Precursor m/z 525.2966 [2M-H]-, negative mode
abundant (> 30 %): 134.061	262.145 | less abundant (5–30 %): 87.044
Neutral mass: 263.1521. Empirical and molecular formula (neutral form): C15H21NO3. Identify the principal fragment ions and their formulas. 262.145 C15H20NO3-, 134.061 C8H8NO-, 87.044 C4H7O2-. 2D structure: CC(C)(C(=O)O)C(C)(C)NC(=O)c1cccc(C)c1. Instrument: Bruker timsTOF Pro 2. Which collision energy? 60 eV. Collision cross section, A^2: 228.4.
